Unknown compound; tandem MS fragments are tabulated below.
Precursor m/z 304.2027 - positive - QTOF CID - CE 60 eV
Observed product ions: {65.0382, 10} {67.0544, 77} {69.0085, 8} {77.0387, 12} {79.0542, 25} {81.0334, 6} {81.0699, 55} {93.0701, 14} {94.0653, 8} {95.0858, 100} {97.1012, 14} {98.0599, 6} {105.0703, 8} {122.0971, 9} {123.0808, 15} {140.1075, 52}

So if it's [M+H]+, the molecule itself is 304.2027 - 1.0073 = 303.1954 Da.
Formula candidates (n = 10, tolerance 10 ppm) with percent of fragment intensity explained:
C14H26FN3O3 -1.3 ppm, 95%
C17H25N3O2 +2.5 ppm, 100%
C15H30NO3P -3.0 ppm, 93%
C10H22FN9O +7.5 ppm, 100%
C14H29N3O2S -8.7 ppm, 95%
Candidate C17H25N3O2 preferred (+2.5 ppm, RDBE 7); candidates such as C10H22FN9O achieve the same coverage only with more heteroatom kinds.
Key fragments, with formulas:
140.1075 C8H14NO+, loss of C9H12N2O
123.0808 C8H11O+, loss of C9H15N3O
95.0858 C7H11+, loss of C10H15N3O2
93.0701 C7H9+, loss of C10H17N3O2
81.0699 C6H9+, loss of C11H17N3O2
79.0542 C6H7+, loss of C11H19N3O2
67.0544 C5H7+, loss of C12H19N3O2
Fragments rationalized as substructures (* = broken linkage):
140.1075 *NC(=O)C1C2CCC1CC2
123.0808 *C(=O)C1C2CCC1CC2
95.0858 *C1C2CCC1CC2
93.0701 *C1C2CCC1CC2
The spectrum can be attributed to N-[3-(3-ethyl-1,2,4-oxadiazol-5-yl)cyclopentyl]bicyclo[2.2.1]heptane-7-carboxamide, C17H25N3O2, CCc1noc(C2CCC(NC(=O)C3C4CCC3CC4)C2)n1.
